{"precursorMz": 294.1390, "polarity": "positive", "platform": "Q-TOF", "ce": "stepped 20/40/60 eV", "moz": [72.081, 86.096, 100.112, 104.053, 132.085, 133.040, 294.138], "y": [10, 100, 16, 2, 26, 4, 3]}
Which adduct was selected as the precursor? [M+H]+
Which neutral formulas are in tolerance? C13H19N5OS (+2.4 ppm), C11H21FN3O3P (+4.3 ppm), C7H19ClF3N7 (-8.6 ppm); 22 CHNOPSFCl formulas within 10 ppm
Best-fit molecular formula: C13H19N5OS
Substructure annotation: phenol, tertiary amine, thioether, benzene ring
What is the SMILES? CCN(CC)CCSc1nnnn1-c1ccc(O)cc1
